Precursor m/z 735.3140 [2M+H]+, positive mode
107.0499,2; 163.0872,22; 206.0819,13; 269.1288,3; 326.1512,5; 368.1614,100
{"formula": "C20H21N3O4", "fragments": "368.1614 C20H22N3O4+; 206.0819 C11H12NO3+; 163.0872 C9H11N2O+", "smiles": "CC(=O)Nc1ccc(N2CC(C(=O)NCc3cccc(O)c3)CC2=O)cc1", "name": "1-(4-acetamidophenyl)-N-[(3-hydroxyphenyl)methyl]-5-oxopyrrolidine-3-carboxamide", "instrument": "Bruker timsTOF Pro 2", "collision_energy": "40 eV", "ccs": "259.8"}
